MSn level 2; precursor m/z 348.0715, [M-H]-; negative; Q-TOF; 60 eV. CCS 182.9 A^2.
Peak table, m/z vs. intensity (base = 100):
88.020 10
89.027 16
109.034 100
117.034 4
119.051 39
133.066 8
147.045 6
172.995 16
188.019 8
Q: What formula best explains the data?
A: C17H16FNO4S
Q: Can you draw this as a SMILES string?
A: c12ccccc1CC(C(=O)Nc1ccc(S(C)(=O)=O)c(F)c1)CO2
Q: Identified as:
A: N-(3-fluoro-4-methanesulfonylphenyl)-3,4-dihydro-2H-1-benzopyran-3-carboxamide
